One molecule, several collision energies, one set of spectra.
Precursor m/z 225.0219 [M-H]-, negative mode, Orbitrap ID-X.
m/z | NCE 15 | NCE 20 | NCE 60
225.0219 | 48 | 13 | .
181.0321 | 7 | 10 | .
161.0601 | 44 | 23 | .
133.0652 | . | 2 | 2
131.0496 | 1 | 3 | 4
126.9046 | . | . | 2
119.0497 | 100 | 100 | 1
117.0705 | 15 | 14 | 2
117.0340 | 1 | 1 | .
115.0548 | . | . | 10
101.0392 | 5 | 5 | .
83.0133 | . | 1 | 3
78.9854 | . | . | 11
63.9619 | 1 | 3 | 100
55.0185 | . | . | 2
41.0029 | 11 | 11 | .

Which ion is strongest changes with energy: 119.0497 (C8H7O-) at the low end, 63.9619 (O2S-) at the high end.
Give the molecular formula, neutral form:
C10H10O4S
SMILES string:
O=C(O)CC1CS(=O)(=O)c2ccccc21
